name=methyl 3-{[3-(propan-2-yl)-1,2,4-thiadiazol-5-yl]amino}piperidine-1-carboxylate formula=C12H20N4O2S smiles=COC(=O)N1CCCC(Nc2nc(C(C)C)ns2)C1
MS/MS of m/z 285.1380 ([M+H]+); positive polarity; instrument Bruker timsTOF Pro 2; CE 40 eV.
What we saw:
Strong:
184.054 / 142.087 / 70.065
Medium:
253.113 / 170.039 / 157.044 / 144.060 / 110.060 / 102.038 / 98.096 / 96.082 / 95.024 / 88.039 / 84.081 / 83.073 / 82.065
Weak:
125.072 / 114.056 / 97.065 / 71.990
CCS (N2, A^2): 162.1
